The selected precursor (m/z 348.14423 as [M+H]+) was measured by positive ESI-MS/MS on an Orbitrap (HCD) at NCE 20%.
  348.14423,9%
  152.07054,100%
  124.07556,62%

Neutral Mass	347.1382
Candidate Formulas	C19H25NOS2 (-2.3 ppm), C11H24ClF2N5OS (+3.3 ppm), C19H17N5O2 (-3.7 ppm), C12H22F4N3O2P (-4.7 ppm); 32 CHNOPSFCl formulas within 5 ppm
Formula	C19H17N5O2
Name	1-{3-[5-(3,5-dimethylpyridin-2-yl)-1,2,4-oxadiazol-3-yl]phenyl}-5-methyl-2,3-dihydro-1H-imidazol-2-one
Smiles	Cc1cnc(-c2nc(-c3cccc(-n4c(C)c[nH]c4=O)c3)no2)c(C)c1
